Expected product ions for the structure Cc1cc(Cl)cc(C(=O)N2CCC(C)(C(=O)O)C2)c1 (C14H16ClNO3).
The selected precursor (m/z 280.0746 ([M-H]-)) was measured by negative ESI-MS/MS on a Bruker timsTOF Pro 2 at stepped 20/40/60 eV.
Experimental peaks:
125.016[51] / 168.022[83] / 236.085[999] / 280.075[633]
Ion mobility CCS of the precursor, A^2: 168.8
